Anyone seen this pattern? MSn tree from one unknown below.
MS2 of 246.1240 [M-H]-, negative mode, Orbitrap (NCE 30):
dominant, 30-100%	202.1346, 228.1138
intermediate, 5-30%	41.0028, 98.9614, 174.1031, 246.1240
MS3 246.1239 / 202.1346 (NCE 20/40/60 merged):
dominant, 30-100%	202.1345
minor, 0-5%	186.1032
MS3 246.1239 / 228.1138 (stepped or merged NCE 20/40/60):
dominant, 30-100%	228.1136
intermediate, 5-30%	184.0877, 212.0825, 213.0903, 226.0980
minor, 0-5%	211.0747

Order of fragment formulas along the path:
C13H16N3O2-, minus CO2 gives C12H16N3-
C13H16N3O2-, minus H2O gives C13H14N3O-
{"formula": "C13H17N3O2", "smiles": "Cc1nc2c(c(C)nn2C)c(C)c1CCC(=O)O"}
